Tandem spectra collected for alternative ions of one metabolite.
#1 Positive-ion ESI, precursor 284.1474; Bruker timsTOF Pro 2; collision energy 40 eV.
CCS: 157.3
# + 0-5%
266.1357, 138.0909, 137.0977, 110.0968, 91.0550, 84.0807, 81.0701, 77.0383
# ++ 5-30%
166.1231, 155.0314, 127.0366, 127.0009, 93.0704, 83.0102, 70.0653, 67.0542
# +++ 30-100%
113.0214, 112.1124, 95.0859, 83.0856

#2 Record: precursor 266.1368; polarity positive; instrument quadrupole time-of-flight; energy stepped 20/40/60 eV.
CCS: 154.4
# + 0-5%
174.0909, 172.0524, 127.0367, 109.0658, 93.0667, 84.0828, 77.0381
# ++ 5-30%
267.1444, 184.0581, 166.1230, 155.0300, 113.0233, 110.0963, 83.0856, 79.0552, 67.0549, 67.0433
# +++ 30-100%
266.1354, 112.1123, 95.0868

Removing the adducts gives 283.1401 from 284.1474 as [M+H]+; 283.1401 from 266.1368 as [M+H-H2O]+.
{"formula": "C12H20F3NO3", "fragments": "from the [M+H]+ precursor, 155.0314 C5H6F3O2+, 113.0214 C3H4F3O+, 112.1124 C7H14N+, 95.0859 C7H11+, 83.0856 C6H11+", "smiles": "CC1(O)CCCN(C(=O)CCOCC(F)(F)F)CC1"}
